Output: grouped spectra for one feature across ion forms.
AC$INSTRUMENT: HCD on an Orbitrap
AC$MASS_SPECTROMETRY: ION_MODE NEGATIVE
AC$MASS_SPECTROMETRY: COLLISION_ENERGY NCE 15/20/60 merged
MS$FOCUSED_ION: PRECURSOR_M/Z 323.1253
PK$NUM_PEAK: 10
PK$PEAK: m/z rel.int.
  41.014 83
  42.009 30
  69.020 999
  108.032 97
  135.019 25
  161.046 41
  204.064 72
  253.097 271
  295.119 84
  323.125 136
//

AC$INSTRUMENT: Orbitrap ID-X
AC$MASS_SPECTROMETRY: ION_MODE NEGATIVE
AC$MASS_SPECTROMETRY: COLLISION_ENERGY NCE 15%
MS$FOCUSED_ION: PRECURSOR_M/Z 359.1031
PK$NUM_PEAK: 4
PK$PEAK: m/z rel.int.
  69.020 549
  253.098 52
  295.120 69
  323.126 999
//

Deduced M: 324.1326 from 323.1253 as [M-H]-, 324.1337 from 359.1031 as [M+Cl]-.
Proposed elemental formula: C16H16N6O2
Which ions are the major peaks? from the [M+Cl]- precursor, 323.126 C16H15N6O2-, 253.098 C15H13N2O2-, 69.020 CHN4-
Annotation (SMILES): COc1ncccc1NC(=O)C(Cc1ccccc1)n1cnnn1
